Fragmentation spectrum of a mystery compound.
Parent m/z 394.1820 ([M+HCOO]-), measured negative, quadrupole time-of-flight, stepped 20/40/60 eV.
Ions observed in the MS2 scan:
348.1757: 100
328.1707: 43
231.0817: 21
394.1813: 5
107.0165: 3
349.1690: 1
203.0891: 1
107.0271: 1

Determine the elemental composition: C15H28FN3O3S
Resolved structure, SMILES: CCCS(=O)(=O)N1CCC(NC(=O)N2CCCC(C)(F)C2)CC1
